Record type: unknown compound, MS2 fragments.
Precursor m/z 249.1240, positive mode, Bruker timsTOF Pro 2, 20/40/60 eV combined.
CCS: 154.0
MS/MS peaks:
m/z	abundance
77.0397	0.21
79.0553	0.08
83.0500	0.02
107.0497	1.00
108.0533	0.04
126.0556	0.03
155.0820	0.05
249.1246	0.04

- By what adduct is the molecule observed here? [M+H]+
- Formula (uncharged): C13H16N2O3
- What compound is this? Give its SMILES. CC1NC(=O)N(Cc2cccc(O)c2)C(=O)C1C
